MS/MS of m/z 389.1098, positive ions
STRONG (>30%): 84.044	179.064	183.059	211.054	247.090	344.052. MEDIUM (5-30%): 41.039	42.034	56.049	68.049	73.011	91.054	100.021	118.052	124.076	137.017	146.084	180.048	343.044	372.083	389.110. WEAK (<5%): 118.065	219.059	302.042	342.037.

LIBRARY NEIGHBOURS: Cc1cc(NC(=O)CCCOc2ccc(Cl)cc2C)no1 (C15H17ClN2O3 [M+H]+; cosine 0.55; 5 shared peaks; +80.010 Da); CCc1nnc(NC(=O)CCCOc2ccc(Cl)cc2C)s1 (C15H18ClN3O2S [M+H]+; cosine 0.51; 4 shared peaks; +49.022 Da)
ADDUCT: [M+H]+
CANDIDATE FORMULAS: C14H16F3N6O2P (+0.2 ppm), C18H20N4O2S2 (-0.6 ppm), C19H21N2O3PS (+3.8 ppm); 84 CHNOPSFCl formulas within 5 ppm
FORMULA: C18H20N4O2S2
SMILES: CCC(Sc1nc(=O)cc(C)[nH]1)C(=O)Nc1sc2c(c1C#N)CCCC2
INSTRUMENT: Orbitrap ID-X, MSn scans merged into one pseudo-MS2
COLLISION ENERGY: NCE 15/20/30/40/60 merged
